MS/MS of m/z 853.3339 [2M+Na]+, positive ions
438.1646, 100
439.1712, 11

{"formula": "C20H20F3N7", "instrument": "Bruker timsTOF Pro 2", "collision_energy": "40 eV", "ccs": "268.1"}
